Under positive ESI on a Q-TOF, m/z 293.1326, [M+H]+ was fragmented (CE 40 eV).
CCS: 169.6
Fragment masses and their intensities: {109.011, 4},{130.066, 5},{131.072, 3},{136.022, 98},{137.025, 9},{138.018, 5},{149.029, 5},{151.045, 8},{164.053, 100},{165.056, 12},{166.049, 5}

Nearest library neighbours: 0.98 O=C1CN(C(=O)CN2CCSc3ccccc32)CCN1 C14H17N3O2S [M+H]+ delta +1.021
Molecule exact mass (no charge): 292.1245
Proposed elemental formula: C15H20N2O2S
Major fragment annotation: 164.053 C9H10NS+, 151.045 C8H9NS+, 149.029 C8H7NS+, 136.022 C7H6NS+, 130.066 C9H8N+, 109.011 C6H5S+
Unsaturation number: 7
Translate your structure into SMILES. S1CCN(CC(=O)N2CCOC(C)C2)c2ccccc21
